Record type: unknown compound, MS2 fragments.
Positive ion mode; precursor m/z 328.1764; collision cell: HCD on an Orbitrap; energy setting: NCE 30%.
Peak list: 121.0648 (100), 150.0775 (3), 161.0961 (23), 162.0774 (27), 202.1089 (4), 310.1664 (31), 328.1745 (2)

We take [M+H]+, so the intact neutral weighs 328.1764 - 1.0073 = 327.1691 Da.
Exam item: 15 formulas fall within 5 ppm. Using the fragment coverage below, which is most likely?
C17H21N5O2 -1.2 ppm, 100%
C16H25NO6 +2.9 ppm, 82%
C14H22FN5O3 -4.7 ppm, 98%
Going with C17H21N5O2 here - most fragments fit it, -1.2 ppm off, RDBE 10.
Breaking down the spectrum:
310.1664 C17H20N5O+, loss of water (H2O)
202.1089 C10H12N5+, loss of C7H10O2
162.0774 C7H8N5+, loss of C10H14O2
161.0961 C11H13O+, loss of C6H9N5O
150.0775 C6H8N5+, loss of C11H14O2
121.0648 C8H9O+, loss of C9H13N5O; methoxybenzyl
Q: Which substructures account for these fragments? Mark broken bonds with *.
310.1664 *C(C)(CNc1ncnc2c1ncn2C)Cc1ccc(OC)cc1
202.1089 *CC(*)(C)CNc1ncnc2c1ncn2C
162.0774 *CNc1ncnc2c1ncn2C
161.0961 *CC(*)(C)Cc1ccc(OC)cc1
Assigned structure COc1ccc(CC(C)(O)CNc2ncnc3c2ncn3C)cc1; molecular formula C17H21N5O2.
